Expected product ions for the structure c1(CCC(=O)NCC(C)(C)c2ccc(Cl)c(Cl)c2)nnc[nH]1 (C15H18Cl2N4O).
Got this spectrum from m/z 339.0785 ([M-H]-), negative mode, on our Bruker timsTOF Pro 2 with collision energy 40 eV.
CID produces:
small, ≤ 5 %: 95.0243 | medium, 5–30 %: 151.0628 [C6H7N4O-] 187.0084 [C9H9Cl2-] | large, > 30 %: 94.0413 [C4H4N3-] 122.0363 [C5H4N3O-]
